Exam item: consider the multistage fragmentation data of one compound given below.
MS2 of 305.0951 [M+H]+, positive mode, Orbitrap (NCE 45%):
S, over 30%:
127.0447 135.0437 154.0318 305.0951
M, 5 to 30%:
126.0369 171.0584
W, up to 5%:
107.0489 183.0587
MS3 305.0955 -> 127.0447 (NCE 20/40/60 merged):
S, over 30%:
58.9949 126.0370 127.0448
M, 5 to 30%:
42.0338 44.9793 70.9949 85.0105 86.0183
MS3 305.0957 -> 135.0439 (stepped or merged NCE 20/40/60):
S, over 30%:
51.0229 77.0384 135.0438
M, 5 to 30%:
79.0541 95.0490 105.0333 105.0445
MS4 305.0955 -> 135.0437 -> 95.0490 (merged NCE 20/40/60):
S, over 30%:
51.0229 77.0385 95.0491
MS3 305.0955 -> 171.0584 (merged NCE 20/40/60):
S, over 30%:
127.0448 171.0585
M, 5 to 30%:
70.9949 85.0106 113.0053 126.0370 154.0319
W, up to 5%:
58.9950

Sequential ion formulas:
C15H17N2O3S+ -(C9H8NO3)-> C6H9NS+
C15H17N2O3S+ -(C7H10N2OS)-> C8H7O2+ -(C2O)-> C6H7O+
C15H17N2O3S+ -(C8H6O2)-> C7H11N2OS+
1. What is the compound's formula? C15H16N2O3S
2. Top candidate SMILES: Cc1nc(C)c(CC(=O)NCc2ccc3c(c2)OCO3)s1
